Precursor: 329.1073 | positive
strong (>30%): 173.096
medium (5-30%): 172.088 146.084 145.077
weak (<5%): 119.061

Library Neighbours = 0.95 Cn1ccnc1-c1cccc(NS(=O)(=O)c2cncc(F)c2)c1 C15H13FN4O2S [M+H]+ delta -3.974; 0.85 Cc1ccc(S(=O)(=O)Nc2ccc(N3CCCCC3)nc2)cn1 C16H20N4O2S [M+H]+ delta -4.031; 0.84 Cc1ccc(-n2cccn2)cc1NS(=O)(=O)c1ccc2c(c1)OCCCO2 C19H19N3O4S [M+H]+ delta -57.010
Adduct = [M+H]+
Formula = C16H16N4O2S
Fragments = 172.088 C10H10N3+, 145.077 C9H9N2+
Rdbe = 11
Smiles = Cc1ccc(S(=O)(=O)Nc2cccc(-c3nccn3C)c2)cn1
Name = 6-methyl-N-[3-(1-methyl-1H-imidazol-2-yl)phenyl]pyridine-3-sulfonamide
Instrument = Bruker timsTOF Pro 2
Collision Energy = 40 eV
Ccs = 173.4
